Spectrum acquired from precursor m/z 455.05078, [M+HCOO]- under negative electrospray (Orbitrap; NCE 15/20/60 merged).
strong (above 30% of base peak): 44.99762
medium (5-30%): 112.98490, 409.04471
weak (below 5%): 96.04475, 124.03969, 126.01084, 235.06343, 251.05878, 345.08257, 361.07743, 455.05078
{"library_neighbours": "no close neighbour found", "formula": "C18H19ClN2O3S2", "fragments": "409.04471 C18H18ClN2O3S2-, 345.08257 C18H18ClN2OS-", "smiles": "O=C1CN(CCc2cccs2)C2CS(=O)(=O)CC2N1c1ccc(Cl)cc1"}
